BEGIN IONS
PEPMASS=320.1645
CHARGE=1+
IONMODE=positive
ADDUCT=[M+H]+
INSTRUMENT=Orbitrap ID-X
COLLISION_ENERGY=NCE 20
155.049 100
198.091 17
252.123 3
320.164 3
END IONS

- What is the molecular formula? C21H21NO2
